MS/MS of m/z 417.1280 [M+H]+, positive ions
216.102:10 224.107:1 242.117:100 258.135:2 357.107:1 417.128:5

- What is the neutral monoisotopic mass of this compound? 416.1206
- Proposed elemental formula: C21H21FN2O4S
- Compound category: Organoheterocyclic compounds > Indoles and derivatives > Carbazoles
- Which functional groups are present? carboxylic acid; sulfonamide; benzene ring; indole; aryl fluoride
- Structure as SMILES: c1cc(F)ccc1S(=O)(=O)NC1CCc2c(c3ccccc3n2CCC(=O)O)C1
- Proper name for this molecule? Ramatroban
- Which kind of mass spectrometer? Orbitrap ID-X
- Energy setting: NCE 20%
